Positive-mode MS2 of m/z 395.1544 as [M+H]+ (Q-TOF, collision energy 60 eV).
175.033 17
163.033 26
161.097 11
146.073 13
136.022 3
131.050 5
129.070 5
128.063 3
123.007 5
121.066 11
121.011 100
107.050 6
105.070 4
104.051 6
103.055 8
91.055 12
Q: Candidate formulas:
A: C14H22N10S2 (+0.2 ppm), C21H22N4O2S (+2.0 ppm), C21H25F2O3P (-9.7 ppm); 142 CHNOPSFCl formulas within 10 ppm
Q: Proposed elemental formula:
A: C21H22N4O2S
Q: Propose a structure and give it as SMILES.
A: COc1ccc(C2CCCN2C(=O)NCc2nnc(-c3ccccc3)s2)cc1
Q: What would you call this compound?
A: 2-(4-methoxyphenyl)-N-[(5-phenyl-1,3,4-thiadiazol-2-yl)methyl]pyrrolidine-1-carboxamide
